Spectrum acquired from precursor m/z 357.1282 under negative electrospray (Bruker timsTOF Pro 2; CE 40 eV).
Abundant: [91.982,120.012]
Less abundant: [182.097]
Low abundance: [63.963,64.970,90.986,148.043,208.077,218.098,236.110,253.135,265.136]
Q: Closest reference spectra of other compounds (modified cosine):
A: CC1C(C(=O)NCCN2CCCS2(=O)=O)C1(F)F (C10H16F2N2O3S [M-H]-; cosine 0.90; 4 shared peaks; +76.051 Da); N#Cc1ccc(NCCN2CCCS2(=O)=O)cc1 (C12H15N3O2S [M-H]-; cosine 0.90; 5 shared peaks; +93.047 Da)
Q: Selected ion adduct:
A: [M-H]-
Q: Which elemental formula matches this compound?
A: C19H22N2O3S
Q: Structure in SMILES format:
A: O=C(CCN1CCCS1(=O)=O)Nc1ccccc1Cc1ccccc1
